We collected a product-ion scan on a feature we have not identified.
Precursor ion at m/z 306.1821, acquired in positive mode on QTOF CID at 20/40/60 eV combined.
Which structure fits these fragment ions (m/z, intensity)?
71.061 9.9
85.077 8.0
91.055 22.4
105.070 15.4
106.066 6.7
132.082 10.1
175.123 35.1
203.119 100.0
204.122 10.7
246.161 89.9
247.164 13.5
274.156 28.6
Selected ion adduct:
[M+H]+
List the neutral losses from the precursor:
CH4O (methanol) to 274.156
What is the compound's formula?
C16H23N3O3
Tentative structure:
CCNC(=O)N1CCN(C(=O)C(OC)c2ccccc2)CC1
